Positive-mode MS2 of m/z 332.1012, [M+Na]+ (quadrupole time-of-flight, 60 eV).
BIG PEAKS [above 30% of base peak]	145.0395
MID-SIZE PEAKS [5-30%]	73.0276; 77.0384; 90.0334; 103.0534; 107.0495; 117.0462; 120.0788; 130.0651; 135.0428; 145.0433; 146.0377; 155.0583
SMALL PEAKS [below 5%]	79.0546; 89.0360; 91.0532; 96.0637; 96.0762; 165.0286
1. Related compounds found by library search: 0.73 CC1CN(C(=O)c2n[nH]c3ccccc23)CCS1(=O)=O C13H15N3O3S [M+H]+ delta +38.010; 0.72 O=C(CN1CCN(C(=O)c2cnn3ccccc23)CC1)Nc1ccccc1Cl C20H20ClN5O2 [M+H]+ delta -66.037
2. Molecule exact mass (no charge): 309.1113
3. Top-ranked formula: C17H15N3O3
4. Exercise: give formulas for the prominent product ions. 145.0395 C8H5N2O+, 130.0651 C9H8N+, 117.0462 C7H5N2+, 103.0534 C8H7+, 91.0532 C7H7+, 79.0546 C6H7+, 77.0384 C6H5+, 73.0276 C3H5O2+
5. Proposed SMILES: O=C(NC(Cc1ccccc1)C(=O)O)c1n[nH]c2ccccc12
